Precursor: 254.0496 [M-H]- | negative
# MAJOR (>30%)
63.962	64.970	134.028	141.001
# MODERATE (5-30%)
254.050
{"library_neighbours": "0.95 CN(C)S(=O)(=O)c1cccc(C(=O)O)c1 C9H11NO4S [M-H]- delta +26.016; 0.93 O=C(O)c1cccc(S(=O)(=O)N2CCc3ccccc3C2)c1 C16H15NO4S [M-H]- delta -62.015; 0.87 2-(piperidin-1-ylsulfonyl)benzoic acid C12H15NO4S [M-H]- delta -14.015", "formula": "C11H13NO4S", "fragments": "141.001 C6H5O2S-, 134.028 C4H8NO2S-, 64.970 HO2S-, 63.962 O2S-", "smiles": "C=CCN(C)S(=O)(=O)c1cccc(C(=O)O)c1", "instrument": "Orbitrap ID-X, MSn scans merged into one pseudo-MS2", "collision_energy": "merged NCE 20/30/40/60"}
